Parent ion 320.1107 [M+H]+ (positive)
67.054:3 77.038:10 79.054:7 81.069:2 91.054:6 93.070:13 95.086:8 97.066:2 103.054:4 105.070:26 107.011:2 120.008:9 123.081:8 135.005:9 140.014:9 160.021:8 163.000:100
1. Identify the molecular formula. C14H16F3NO4
2. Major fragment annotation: 163.000 C6H2F3O2+; 140.014 C6H3FNO2+; 135.005 C5H2F3O+; 120.008 C6H2NO2+; 105.070 C8H9+; 95.086 C7H11+; 93.070 C7H9+; 77.038 C6H5+
3. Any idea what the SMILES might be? C1COCCC12C(O)CC2NC(=O)c1ccoc1C(F)(F)F
4. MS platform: Bruker timsTOF Pro 2
5. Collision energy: 40 eV
6. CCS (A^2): 160.9
